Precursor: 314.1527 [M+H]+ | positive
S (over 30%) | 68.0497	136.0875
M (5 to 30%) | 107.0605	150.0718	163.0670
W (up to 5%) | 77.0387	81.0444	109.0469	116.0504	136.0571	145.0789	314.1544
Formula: C15H16FN7
Precursor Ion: C15H17FN7+
Fragments: 136.0875 C7H10N3+; 107.0605 C6H7N2+; 68.0497 C4H6N+
Diagnostic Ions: 109.0469 = fluorobenzyl
Groups: tertiary amine; benzene ring; pyrazole; aryl fluoride
Smiles: Cc1ccc(F)c(-n2nnnc2CN2CC(n3cccn3)C2)c1
Instrument: Bruker timsTOF Pro 2
Collision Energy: 20/40/60 eV combined
Ccs: 171.2
